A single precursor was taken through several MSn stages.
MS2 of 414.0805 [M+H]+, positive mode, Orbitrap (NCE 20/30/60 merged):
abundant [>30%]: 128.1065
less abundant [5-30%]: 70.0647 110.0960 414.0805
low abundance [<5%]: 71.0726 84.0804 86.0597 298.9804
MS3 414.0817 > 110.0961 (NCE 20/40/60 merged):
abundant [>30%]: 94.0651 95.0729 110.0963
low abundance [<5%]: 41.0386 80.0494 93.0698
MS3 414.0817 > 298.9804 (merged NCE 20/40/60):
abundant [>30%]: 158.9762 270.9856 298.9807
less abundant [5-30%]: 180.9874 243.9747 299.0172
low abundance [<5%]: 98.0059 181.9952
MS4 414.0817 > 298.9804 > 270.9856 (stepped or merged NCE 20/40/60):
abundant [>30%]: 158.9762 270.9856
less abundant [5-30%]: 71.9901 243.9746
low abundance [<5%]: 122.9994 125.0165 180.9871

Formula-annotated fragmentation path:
C18H22Cl2N3O2S+ -(C11H10Cl2N2O2S)-> C7H12N+
C18H22Cl2N3O2S+ -(C6H13NO)-> C12H9Cl2N2OS+ -(CO)-> C11H9Cl2N2S+
formula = C18H21Cl2N3O2S
smiles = CC1CN(CC(=O)Nc2ncc(Cc3ccc(Cl)cc3Cl)s2)CC(C)O1
name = N-[5-[(2,4-dichlorophenyl)methyl]-1,3-thiazol-2-yl]-2-(2,6-dimethylmorpholin-4-yl)acetamide
